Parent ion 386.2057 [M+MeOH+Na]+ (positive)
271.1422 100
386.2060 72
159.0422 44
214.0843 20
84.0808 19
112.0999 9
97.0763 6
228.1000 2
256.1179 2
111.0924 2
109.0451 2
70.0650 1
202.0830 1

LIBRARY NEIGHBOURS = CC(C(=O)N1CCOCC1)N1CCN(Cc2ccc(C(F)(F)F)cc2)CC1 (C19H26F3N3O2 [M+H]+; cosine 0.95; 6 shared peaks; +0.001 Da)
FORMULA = C18H25N3O3
PRECURSOR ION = C19H29N3NaO4+
DIAGNOSTIC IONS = 84.0808 = tetrahydropyridinium (piperidine type)
SMILES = CCc1cccc(C(=O)N2CCC(C3CCC(C(N)=O)O3)CC2)n1
INSTRUMENT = Bruker timsTOF Pro 2
COLLISION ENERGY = stepped 20/40/60 eV
CCS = 190.6
